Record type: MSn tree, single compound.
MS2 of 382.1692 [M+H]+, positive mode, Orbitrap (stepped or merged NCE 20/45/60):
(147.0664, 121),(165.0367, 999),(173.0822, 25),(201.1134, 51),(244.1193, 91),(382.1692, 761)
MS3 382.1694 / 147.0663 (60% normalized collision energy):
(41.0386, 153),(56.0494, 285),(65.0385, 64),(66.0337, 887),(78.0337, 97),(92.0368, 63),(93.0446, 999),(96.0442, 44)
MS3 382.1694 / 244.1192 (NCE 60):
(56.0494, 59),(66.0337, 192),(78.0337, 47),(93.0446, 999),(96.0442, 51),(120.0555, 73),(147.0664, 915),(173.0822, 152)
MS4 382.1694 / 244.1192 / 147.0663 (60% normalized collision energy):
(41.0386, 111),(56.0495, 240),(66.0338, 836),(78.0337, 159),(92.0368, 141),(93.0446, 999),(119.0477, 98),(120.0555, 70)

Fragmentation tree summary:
C20H24N5OS+, minus C13H17NOS gives C7H7N4+
C20H24N5OS+, minus C8H10S gives C12H14N5O+, minus C5H7NO gives C7H7N4+
{"formula": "C20H23N5OS", "smiles": "O=C(NC1CCN(c2nnc3ccccn23)CC1)c1cc2c(s1)CCCC2", "name": "N-(1-{[1,2,4]TRIAZOLO[4,3-A]PYRIDIN-3-YL}PIPERIDIN-4-YL)-4,5,6,7-TETRAHYDRO-1-BENZOTHIOPHENE-2-CARBOXAMIDE"}
